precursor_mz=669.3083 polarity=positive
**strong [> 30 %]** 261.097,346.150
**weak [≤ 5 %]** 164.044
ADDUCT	[2M+Na]+
NEUTRAL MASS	323.1594
FORMULA	C14H21N5O4
SMILES	N(C(=O)C1CCCN1C(=O)NC(C)C)c1ccn(CC(=O)O)n1
NAME	2-{3-[(2S)-1-[(propan-2-yl)carbamoyl]pyrrolidine-2-amido]-1H-pyrazol-1-yl}acetic acid
INSTRUMENT	Bruker timsTOF Pro 2
COLLISION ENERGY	40 eV
CCS	256.9
